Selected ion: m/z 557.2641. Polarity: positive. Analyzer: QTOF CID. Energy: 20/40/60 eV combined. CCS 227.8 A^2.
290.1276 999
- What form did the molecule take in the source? [2M+Na]+
- Formula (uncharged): C16H17N3O
- Precursor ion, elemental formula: C32H34N6NaO2+
- RDBE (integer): 10
